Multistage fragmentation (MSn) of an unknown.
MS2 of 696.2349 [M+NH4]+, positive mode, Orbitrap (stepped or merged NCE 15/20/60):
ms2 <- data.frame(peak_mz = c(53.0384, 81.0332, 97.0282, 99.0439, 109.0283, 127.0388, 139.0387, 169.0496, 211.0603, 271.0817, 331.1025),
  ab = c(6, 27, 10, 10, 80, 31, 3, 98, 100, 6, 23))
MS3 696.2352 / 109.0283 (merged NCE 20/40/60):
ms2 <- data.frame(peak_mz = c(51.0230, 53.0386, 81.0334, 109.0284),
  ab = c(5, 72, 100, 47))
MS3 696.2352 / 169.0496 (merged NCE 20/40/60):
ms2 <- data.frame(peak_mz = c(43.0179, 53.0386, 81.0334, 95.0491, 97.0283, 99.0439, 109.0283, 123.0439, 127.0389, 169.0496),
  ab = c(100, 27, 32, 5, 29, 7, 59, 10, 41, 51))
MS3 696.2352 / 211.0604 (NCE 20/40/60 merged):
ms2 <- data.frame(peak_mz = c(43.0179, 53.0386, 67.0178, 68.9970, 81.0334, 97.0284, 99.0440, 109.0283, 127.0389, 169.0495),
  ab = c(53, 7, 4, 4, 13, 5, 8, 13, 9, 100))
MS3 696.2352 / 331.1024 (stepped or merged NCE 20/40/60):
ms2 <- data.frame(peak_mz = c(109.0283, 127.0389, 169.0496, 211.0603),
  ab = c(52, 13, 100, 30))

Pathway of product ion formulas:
C28H42NO19+, minus C22H37NO17 gives C6H5O2+
C28H42NO19+, minus C20H33NO15 gives C8H9O4+
C28H42NO19+, minus C18H31NO14 gives C10H11O5+
C28H42NO19+, minus C14H23NO10 gives C14H19O9+
What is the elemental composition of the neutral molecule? C28H38O19. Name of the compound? Sucrose octaacetate. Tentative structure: CC(=O)OCC1OC(OC2(COC(C)=O)OC(COC(C)=O)C(OC(C)=O)C2OC(C)=O)C(OC(C)=O)C(OC(C)=O)C1OC(C)=O. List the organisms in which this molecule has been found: Planchonella vitiensis.
